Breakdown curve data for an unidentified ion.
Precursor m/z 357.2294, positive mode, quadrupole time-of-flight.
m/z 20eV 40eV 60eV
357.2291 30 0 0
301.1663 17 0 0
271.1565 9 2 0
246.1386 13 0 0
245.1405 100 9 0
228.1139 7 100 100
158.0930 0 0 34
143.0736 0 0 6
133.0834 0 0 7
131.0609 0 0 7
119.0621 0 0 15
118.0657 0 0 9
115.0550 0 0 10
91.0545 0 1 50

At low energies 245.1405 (C13H17N4O+) dominates the spectrum; 228.1139 (C13H14N3O+) does so at high energies.
{"adduct": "[M+H]+", "fragments": "301.1663 C16H21N4O2+; 245.1405 C13H17N4O+; 228.1139 C13H14N3O+; 91.0545 C7H7+", "formula": "C20H28N4O2", "smiles": "Cc1nc(C(=O)NC2CCOC(C)(C)C2)nn1-c1ccccc1C(C)C"}
